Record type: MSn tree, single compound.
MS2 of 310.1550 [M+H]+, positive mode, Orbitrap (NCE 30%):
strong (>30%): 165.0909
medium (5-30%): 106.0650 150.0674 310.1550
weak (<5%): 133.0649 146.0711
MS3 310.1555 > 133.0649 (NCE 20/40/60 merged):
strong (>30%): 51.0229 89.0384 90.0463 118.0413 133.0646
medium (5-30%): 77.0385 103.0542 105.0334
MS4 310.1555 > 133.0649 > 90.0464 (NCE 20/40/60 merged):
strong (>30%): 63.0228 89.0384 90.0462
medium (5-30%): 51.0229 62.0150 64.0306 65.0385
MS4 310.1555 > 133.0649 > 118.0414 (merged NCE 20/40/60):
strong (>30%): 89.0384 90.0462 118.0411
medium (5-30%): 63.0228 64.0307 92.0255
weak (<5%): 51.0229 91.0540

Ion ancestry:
C18H20N3O2+ -(C9H11N3O)-> C9H9O+ -(C2H3O)-> C7H6+
C18H20N3O2+ -(C9H11N3O)-> C9H9O+ -(CH3)-> C8H6O+
Identify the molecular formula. C18H19N3O2
Inferred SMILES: c1cccc2ncc(NCCc3ccc(OC)c(OC)c3)nc12
Known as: N-[2-(3,4-dimethoxyphenyl)ethyl]quinoxalin-2-amine
